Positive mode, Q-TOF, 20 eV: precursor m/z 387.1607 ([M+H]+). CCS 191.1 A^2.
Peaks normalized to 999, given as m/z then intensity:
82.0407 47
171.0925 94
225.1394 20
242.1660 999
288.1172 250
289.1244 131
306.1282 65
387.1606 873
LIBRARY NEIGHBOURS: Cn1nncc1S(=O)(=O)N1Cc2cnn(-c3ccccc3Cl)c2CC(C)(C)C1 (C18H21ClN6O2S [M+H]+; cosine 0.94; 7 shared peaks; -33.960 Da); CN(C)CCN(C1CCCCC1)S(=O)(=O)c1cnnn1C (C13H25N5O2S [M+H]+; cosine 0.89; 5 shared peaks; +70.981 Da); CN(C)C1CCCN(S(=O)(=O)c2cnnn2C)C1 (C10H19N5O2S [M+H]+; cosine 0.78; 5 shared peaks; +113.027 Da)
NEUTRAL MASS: 386.1525
FORMULA: C18H22N6O2S
RDBE: 11
SMILES: c12cnn(-c3ccccc3)c1CC(C)(C)CN(S(=O)(=O)c1cnnn1C)C2
